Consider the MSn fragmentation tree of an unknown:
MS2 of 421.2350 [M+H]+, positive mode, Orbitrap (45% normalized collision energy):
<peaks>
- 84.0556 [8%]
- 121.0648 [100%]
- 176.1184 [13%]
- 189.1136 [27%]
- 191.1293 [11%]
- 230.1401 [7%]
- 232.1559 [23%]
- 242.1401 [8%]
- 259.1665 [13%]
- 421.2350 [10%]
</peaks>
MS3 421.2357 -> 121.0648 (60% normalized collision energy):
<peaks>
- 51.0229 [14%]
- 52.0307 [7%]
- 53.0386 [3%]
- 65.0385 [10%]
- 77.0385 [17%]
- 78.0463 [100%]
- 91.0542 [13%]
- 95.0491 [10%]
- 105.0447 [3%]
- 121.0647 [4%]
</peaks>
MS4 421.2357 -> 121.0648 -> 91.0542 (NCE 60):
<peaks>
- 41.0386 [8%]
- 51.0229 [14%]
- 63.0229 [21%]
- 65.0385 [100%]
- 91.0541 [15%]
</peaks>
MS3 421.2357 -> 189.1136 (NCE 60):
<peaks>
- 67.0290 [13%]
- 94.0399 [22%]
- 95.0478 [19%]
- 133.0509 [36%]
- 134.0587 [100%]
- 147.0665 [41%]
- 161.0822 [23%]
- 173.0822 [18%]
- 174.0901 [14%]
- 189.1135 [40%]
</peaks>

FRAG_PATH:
C23H29N6O2+ -(C15H20N6O)-> C8H9O+ -(CH2O)-> C7H7+
{"formula": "C23H28N6O2", "smiles": "COc1ccc(CCC(=O)Nc2cnn(-c3ncncc3N3CCC(C)CC3)c2)cc1", "name": "3-(4-METHOXYPHENYL)-N-{1-[5-(4-METHYLPIPERIDIN-1-YL)PYRIMIDIN-4-YL]-1H-PYRAZOL-4-YL}PROPANAMIDE"}
